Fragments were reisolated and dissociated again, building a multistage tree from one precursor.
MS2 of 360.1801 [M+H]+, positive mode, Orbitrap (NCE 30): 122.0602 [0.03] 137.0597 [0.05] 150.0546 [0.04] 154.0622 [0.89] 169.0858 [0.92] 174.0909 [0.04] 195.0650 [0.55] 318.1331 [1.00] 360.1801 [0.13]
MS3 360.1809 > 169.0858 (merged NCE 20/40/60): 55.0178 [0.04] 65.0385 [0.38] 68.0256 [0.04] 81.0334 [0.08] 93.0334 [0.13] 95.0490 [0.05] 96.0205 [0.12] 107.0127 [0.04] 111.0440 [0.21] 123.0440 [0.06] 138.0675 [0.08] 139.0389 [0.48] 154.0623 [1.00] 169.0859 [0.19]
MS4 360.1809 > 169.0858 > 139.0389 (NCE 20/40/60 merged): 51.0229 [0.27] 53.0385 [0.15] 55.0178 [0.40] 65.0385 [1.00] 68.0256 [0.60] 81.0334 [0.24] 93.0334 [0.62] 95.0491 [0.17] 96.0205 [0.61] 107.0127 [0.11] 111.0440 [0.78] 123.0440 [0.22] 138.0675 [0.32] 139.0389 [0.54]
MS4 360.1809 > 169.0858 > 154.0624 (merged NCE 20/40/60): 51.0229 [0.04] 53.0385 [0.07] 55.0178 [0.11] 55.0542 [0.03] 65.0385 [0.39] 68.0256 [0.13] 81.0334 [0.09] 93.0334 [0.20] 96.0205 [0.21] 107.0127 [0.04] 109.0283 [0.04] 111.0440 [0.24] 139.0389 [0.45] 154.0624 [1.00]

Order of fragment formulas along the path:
C20H26NO5+ -(C11H13NO2)-> C9H13O3+ -(C2H6)-> C7H7O3+
C20H26NO5+ -(C11H13NO2)-> C9H13O3+ -(CH3)-> C8H10O3+
Composition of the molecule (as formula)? C20H25NO5
Which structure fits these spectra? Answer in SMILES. COc1cc(C(=O)Nc2cc(C)c(O)cc2C(C)C)cc(OC)c1OC
Record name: N-(4-Hydroxy-2-isopropyl-5-methylphenyl)-3,4,5-trimethoxybenzamide
